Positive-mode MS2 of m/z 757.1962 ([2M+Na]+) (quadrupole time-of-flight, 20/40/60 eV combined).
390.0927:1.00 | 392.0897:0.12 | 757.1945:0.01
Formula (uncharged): C16H21N3O3S2.
